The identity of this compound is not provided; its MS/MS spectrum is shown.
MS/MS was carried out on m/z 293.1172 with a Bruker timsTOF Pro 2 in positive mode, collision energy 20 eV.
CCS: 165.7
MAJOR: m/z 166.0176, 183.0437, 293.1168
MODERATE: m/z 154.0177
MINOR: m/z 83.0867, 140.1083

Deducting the [M+H]+ adduct from the precursor gives 293.1172 - 1.0073 = 292.1099 Da.
Searched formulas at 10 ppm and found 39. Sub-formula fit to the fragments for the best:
C9H14F2N6O3 +1.3 ppm, 100%
C11H20N2O5S +2.2 ppm, 100%
C14H17ClN4O +2.9 ppm, 100%
Same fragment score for C14H17ClN4O and C9H14F2N6O3; reported formula C14H17ClN4O (error +2.9 ppm, RDBE 8).
Consistent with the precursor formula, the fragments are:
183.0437 C7H8ClN4+, loss of C7H10O
166.0176 C7H5ClN3+, loss of C7H13NO
154.0177 C6H5ClN3+, loss of C8H13NO
Structural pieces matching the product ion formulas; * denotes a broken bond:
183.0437 *NCc1nnc2ccc(Cl)cn12
166.0176 *Cc1nnc2ccc(Cl)cn12
154.0177 *c1nnc2ccc(Cl)cn12
Answer: C14H17ClN4O, C=C(C)CC(C)C(=O)NCc1nnc2ccc(Cl)cn12
